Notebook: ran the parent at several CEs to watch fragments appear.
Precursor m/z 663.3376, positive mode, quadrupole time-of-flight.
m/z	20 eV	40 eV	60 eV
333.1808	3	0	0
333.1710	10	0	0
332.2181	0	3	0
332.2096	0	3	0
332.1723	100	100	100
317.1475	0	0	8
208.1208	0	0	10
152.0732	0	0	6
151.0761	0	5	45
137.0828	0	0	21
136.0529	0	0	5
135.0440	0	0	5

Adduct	[2M+H]+
Formula	C16H21N5O3
Smiles	COc1cccc(CNC(=O)C2Cn3c(C)nnc3CN2)c1OC
